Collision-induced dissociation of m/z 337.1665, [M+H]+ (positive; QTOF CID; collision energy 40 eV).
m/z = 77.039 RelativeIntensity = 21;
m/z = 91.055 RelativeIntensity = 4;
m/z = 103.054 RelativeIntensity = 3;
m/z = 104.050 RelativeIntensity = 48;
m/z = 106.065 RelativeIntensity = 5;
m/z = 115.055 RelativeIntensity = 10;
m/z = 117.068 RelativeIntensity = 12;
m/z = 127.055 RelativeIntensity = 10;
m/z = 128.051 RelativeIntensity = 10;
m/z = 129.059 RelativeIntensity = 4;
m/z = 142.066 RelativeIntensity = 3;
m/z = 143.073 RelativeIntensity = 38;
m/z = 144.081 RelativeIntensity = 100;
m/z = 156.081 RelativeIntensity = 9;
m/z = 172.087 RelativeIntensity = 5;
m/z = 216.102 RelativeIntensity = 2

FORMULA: C19H20N4O2
PRECURSOR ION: C19H21N4O2+
FRAGMENTS: 144.081 C10H10N+, 143.073 C10H9N+, 128.051 C9H6N+, 104.050 C7H6N+, 77.039 C6H5+
SMILES: N(c1cccc(CC(=O)OC)c1)C(C)c1cn(-c2ccccc2)nn1
